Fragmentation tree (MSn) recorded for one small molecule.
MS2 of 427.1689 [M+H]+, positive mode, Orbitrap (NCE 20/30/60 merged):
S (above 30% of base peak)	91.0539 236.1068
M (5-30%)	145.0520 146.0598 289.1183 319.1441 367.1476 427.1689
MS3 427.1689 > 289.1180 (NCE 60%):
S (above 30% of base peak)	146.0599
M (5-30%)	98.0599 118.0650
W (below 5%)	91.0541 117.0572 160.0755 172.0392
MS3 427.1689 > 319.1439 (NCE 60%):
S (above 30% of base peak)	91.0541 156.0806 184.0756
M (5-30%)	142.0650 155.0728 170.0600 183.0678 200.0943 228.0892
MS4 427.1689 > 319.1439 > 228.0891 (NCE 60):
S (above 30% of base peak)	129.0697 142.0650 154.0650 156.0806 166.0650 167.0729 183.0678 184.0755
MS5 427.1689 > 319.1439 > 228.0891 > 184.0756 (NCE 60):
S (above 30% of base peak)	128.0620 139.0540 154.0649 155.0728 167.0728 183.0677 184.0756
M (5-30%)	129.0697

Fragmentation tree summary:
C23H27N2O4S+ -(C8H10S)-> C15H17N2O4+
C23H27N2O4S+ -(C3H8O2S)-> C20H19N2O2+ -(C7H7)-> C13H12N2O2+ -(CH2NO)-> C12H10NO+
formula	C23H26N2O4S
smiles	COC(=O)C(CCSC)NC(=O)Cn1ccc2cc(OCc3ccccc3)ccc21
